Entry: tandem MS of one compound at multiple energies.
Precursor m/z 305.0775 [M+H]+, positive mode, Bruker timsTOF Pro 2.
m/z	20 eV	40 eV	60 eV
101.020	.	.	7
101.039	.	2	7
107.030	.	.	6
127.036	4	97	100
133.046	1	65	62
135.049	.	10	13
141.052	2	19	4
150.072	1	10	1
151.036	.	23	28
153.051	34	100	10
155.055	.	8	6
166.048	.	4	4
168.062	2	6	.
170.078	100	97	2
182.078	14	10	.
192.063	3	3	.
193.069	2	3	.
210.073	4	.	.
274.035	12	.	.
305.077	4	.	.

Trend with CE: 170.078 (C9H10F2N+) dominant early, 127.036 (C7H5F2+) dominant late.
Fragments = 274.035 C11H10F2NO3S+, 182.078 C10H10F2N+, 170.078 C9H10F2N+, 153.051 C9H7F2+, 151.036 C9H5F2+, 141.052 C8H7F2+, 127.036 C7H5F2+
Formula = C12H14F2N2O3S
Smiles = CNS(=O)(=O)CC(=O)NC1CC1c1cccc(F)c1F
